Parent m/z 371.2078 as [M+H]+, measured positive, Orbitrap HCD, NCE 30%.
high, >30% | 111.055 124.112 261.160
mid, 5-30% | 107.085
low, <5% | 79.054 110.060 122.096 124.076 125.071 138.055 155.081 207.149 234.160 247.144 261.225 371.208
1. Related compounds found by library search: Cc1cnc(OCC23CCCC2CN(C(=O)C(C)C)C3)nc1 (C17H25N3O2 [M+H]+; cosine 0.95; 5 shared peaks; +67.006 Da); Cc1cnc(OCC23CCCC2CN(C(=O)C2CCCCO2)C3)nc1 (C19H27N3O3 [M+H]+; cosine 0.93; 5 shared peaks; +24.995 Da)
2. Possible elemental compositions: C20H26N4O3 (+0.1 ppm), C18H28F2N4S (+0.7 ppm), C17H30ClF3N2O (+1.7 ppm), C19H30O7 (+3.7 ppm), C19H31ClN2O3 (-4.9 ppm); 29 CHNOPSFCl formulas within 5 ppm
3. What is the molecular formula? C20H26N4O3
4. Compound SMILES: n1cc(C)cnc1OCC12CCCC1CN(C(=O)Cc1c(C)noc1C)C2
